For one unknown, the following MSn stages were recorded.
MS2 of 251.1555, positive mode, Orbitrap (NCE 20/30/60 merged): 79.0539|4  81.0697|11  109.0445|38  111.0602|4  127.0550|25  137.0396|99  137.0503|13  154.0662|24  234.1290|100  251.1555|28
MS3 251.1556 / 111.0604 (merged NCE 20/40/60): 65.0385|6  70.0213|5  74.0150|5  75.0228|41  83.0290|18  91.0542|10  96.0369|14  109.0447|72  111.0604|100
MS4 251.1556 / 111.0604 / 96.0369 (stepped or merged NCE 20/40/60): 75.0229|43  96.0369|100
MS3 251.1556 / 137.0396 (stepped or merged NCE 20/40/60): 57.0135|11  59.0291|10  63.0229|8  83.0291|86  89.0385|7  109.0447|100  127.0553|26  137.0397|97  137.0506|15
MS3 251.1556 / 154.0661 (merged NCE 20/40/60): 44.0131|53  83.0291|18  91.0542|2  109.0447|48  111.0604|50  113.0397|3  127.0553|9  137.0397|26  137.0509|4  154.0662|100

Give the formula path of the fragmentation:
C14H20FN2O+, minus C7H12N2O gives C7H8F+, minus CH3 gives C6H5F+
C14H20FN2O+, minus C6H14N2 gives C8H6FO+
C14H20FN2O+, minus C6H11N gives C8H9FNO+
adduct	[M+H]+
formula	C14H19FN2O
smiles	Cc1cc(F)cc(C(=O)NC2CCCC2CN)c1
